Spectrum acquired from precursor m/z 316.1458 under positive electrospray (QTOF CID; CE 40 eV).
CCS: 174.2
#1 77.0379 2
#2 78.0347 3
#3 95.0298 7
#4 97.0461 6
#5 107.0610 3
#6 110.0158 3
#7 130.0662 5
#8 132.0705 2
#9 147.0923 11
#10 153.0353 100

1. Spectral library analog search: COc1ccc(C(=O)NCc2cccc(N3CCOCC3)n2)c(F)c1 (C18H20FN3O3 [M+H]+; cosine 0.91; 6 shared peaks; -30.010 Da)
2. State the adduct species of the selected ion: [M+H]+
3. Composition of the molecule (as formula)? C17H18FN3O2
4. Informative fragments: 77.0379 = phenyl
5. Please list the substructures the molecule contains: amide; methoxy; benzene ring; pyridine; pyrrolidine; aryl fluoride
6. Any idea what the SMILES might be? COc1ccc(F)cc1C(=O)NC1CCN(c2ccccn2)C1
